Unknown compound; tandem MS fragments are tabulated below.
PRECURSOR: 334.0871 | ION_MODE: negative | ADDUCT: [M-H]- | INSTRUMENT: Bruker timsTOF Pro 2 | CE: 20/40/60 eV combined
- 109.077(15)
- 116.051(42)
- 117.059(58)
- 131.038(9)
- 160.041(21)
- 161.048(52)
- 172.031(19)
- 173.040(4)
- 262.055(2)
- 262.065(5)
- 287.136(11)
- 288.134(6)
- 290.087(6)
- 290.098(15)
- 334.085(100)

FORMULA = C15H17N3O4S
SMILES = CCn1cc(S(=O)(=O)N2CCc3cc(C(=O)O)ccc32)nc1C
